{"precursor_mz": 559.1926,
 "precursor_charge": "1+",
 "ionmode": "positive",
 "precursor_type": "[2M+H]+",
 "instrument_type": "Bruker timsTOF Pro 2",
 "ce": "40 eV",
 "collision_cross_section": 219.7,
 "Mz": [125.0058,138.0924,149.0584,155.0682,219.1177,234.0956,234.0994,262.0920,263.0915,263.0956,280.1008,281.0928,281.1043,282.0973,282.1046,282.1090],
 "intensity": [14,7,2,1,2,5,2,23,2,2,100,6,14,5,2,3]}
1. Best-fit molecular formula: C14H17NO3S
2. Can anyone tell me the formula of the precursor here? C28H35N2O6S2+
3. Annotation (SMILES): Cc1cscc1C(=O)N1CC2CCC1C(C(=O)O)C2
